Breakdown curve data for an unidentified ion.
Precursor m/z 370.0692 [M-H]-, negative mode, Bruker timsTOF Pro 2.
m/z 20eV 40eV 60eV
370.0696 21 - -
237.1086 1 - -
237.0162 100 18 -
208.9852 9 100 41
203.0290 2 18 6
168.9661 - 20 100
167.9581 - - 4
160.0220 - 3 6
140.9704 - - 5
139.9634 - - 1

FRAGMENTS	237.0162 C10H9N2OS2-; 208.9852 C8H5N2OS2-; 203.0290 C10H7N2OS-
FORMULA	C18H17N3O2S2
SMILES	Cc1cccc(NC(=O)Cc2nc3sc4c(c3c(=O)[nH]2)CCCS4)c1
